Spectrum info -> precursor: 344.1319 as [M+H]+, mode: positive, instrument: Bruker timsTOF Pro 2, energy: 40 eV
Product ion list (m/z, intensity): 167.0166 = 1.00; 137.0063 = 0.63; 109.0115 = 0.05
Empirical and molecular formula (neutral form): C19H21NO3S
Note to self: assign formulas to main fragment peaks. 167.0166 C8H7O2S+; 137.0063 C7H5OS+; 109.0115 C6H5S+
Enter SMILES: O=C(c1cc2c(s1)CCOC2)N1CCC(CO)(c2ccccc2)C1
Best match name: (3-phenyl-1-{4H,6H,7H-thieno[3,2-c]pyran-2-carbonyl}pyrrolidin-3-yl)methanol
